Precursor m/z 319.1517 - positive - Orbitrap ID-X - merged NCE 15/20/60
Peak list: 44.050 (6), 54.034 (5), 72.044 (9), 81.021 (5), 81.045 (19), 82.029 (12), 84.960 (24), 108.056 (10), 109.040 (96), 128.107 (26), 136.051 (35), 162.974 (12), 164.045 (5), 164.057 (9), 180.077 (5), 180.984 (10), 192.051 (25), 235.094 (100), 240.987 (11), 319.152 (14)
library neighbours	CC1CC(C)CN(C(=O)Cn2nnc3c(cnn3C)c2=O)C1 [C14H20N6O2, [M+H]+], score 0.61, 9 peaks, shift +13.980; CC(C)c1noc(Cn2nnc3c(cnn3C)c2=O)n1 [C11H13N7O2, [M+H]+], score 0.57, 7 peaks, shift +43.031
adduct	[M+H]+
formula	C14H18N6O3
fragments	235.094 C9H11N6O2+, 192.051 C7H6N5O2+, 128.107 C7H14NO+, 82.029 C4H4NO+, 72.044 C3H6NO+
smiles	Cn1ncc2c(=O)n(CC(=O)N3CCOCC3C3CC3)nnc21
